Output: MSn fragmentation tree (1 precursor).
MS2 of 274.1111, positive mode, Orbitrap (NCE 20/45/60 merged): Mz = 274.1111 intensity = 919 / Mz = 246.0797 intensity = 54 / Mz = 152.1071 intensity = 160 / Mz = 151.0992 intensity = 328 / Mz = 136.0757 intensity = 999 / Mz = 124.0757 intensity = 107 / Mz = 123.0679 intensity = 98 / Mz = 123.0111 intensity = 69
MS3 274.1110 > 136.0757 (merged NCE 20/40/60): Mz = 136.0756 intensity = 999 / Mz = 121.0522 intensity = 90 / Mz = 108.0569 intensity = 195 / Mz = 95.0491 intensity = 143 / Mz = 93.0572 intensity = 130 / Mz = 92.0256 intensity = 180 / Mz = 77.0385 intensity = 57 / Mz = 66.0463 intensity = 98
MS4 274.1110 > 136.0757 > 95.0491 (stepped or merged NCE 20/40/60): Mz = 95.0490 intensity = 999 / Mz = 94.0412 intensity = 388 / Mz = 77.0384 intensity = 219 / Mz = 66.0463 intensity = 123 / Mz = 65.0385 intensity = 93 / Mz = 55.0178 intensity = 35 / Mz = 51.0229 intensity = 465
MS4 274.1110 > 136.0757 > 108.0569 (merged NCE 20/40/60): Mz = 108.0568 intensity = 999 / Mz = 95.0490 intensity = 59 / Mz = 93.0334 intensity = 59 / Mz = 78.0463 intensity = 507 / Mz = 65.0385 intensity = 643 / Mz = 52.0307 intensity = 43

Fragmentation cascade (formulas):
C12H20NO4S+ -(C4H10O3S)-> C8H10NO+ -(C2H3N)-> C6H7O+
C12H20NO4S+ -(C4H10O3S)-> C8H10NO+ -(CH2N)-> C7H8O+
ADDUCT: [M+H]+
FORMULA: C12H19NO4S
SMILES: OS(=O)(=O)CCCN(CC)c1cccc(OC)c1
